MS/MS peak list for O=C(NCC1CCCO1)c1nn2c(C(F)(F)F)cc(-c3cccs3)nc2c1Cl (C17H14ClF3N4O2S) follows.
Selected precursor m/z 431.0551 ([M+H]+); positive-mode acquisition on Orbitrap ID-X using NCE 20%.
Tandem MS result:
67.054 (51) = C5H7+, 84.080 (31) = C5H10N+, 85.065 (436) = C5H9O+, 346.997 (377) = C12H7ClF3N4OS+, 347.981 (182), 413.044 (76) = C17H13ClF3N4OS+, 431.055 (1000) = C17H15ClF3N4O2S+
